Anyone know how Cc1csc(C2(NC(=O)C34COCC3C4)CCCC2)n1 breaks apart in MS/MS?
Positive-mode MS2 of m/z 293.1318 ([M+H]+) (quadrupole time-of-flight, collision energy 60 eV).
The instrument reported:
abundant (>30%) at m/z 100.0226 [C4H6NS+]	112.0226 [C5H6NS+]	166.0693 [C9H12NS+].
less abundant (5-30%) at m/z 73.0119	132.0813 [C9H10N+]	137.0302 [C7H7NS+]	138.0377 [C7H8NS+]	150.0383 [C8H8NS+]	151.0453 [C8H9NS+]	164.0535 [C9H10NS+].
low abundance (<5%) at m/z 72.0042	83.0506 [C5H7O+]	94.0662 [C6H8N+]	123.0147 [C6H5NS+].
